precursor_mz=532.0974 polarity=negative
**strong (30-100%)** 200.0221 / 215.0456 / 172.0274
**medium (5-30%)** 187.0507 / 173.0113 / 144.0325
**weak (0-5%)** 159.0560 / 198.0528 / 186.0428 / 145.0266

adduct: [M+HCOO]-
formula: C23H16F3N3O6
precursor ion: C24H17F3N3O8-
groups: carboxylic acid, benzene ring, pyrimidine, trifluoromethyl
smiles: Cn1c(=O)oc2cc(-n3cc(C(=O)O)c(=O)n(C4CCc5c4cccc5C(F)(F)F)c3=O)ccc21
name: Fulacimstat
instrument: Orbitrap ID-X
collision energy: NCE 60
